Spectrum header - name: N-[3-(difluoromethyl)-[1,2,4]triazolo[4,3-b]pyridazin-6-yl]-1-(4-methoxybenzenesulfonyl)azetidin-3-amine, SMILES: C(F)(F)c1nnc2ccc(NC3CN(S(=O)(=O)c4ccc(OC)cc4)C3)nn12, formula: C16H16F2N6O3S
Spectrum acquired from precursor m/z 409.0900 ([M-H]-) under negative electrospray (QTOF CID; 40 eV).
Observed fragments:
88.0199:7 | 91.0306:14 | 107.0382:5 | 107.0509:7 | 115.0305:18 | 116.0250:10 | 118.0417:8 | 142.0413:100 | 162.0483:3 | 171.0001:6 |
171.0123:19 | 186.0231:8 C7H8NO3S- | 190.0537:42 C8H5FN5- | 202.0539:3 C8H12NO3S- | 210.0605:23 | 222.0587:2
CCS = 188.2
